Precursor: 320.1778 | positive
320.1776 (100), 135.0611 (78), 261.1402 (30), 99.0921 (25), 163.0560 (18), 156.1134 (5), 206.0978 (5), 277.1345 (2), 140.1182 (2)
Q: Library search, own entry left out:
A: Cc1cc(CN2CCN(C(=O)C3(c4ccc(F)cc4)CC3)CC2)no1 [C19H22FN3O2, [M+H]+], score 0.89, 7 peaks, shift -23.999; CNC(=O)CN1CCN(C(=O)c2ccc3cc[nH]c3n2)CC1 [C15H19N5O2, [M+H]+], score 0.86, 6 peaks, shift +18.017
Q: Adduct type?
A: [M+H]+
Q: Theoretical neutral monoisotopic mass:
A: 319.1696
Q: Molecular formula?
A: C17H22FN3O2
Q: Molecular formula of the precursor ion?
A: C17H23FN3O2+
Q: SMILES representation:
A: O=C(N1CCN(CC(=O)NC)CC1)C1(c2ccc(F)cc2)CC1
Q: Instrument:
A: Bruker timsTOF Pro 2
Q: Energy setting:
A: 20 eV
Q: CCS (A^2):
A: 178.3
